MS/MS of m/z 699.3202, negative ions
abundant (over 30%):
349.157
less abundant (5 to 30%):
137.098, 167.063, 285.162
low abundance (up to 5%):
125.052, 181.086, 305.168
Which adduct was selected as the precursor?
[2M-H]-
Neutral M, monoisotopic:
350.1642
Predicted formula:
C18H23FN2O4
Which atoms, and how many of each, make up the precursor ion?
C36H45F2N4O8-
Fragment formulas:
349.157 C18H22FN2O4-, 181.086 C10H13O3-, 167.063 C8H8FN2O-, 137.098 C9H13O-
Which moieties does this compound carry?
carboxylic acid, amide, benzene ring, aryl fluoride
Suggested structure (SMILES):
CC(=O)Nc1ccc(F)c(NC(=O)CC2(CC(=O)O)CCCCC2)c1
Instrument:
Bruker timsTOF Pro 2
Which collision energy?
stepped 20/40/60 eV
Collision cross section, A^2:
249.8
